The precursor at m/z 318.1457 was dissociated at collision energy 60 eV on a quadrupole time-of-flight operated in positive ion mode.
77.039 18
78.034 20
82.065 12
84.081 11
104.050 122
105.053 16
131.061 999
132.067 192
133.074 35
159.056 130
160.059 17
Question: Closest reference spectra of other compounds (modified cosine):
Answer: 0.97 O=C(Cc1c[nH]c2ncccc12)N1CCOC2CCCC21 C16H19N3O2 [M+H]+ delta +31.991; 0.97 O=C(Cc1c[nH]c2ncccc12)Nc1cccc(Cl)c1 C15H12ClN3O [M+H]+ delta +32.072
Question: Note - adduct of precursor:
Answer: [M+H]+
Question: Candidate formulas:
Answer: C17H15N7 (-1.5 ppm), C13H26ClF2NOS (-2.4 ppm), C16H19N3O4 (+2.7 ppm), C12H25ClFNO5 (-6.6 ppm); 41 CHNOPSFCl formulas within 10 ppm
Question: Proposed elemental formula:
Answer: C16H19N3O4
Question: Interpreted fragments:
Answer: 159.056 C9H7N2O+, 131.061 C8H7N2+
Question: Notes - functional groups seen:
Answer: carboxylic acid, amide, methoxy, pyridine, pyrrolidine
Question: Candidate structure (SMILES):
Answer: COCC1(C(=O)O)CCCN1C(=O)Cc1c[nH]c2ncccc12
Question: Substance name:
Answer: 2-(methoxymethyl)-1-(2-{1H-pyrrolo[2,3-b]pyridin-3-yl}acetyl)pyrrolidine-2-carboxylic acid
